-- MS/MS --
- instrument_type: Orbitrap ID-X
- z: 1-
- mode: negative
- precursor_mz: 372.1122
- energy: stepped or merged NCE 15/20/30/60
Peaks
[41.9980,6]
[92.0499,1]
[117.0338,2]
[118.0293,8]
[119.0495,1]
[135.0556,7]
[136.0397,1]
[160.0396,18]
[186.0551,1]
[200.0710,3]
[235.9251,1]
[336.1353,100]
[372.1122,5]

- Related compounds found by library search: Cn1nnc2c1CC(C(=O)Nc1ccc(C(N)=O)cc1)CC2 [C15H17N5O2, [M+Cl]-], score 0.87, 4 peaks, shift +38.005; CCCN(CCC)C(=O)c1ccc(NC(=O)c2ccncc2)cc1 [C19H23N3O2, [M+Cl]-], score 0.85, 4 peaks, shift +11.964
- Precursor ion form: [M+Cl]-
- Monoisotopic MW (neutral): 337.1426
- Possible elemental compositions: C19H19N3O3 (+0.5 ppm), C11H23N5O5S (+2.4 ppm), C13H20N7O2P (+3.5 ppm), C16H26ClF2NS (-4.3 ppm); 26 CHNOPSFCl formulas within 5 ppm
- Which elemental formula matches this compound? C19H19N3O3
- Key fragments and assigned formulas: 336.1353 C19H18N3O3-; 160.0396 C9H6NO2-; 118.0293 C7H4NO-; 41.9980 CNO-
- Canonical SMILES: Cc1ccc(C(=O)NCCCNc2cc(=O)oc3ccccc23)cn1
